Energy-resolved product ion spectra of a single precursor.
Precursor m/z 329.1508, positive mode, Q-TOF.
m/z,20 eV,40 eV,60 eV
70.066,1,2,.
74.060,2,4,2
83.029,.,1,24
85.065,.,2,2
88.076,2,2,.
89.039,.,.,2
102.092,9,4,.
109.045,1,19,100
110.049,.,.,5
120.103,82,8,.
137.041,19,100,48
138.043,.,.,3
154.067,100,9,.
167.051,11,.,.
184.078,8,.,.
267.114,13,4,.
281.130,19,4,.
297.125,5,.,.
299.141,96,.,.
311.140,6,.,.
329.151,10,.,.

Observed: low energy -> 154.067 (C8H9FNO+) base peak; high energy -> 109.045 (C7H6F+) base peak.
1. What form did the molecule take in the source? [M+H]+
2. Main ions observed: 299.141 C14H20FN2O4+, 281.130 C14H18FN2O3+, 267.114 C13H16FN2O3+, 167.051 C9H8FO2+, 154.067 C8H9FNO+, 137.041 C8H6FO+, 120.103 C5H14NO2+, 109.045 C7H6F+
3. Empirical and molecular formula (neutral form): C15H21FN2O5
4. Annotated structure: COCCC(CO)NC(=O)NCc1cc(F)cc2c1OCOC2
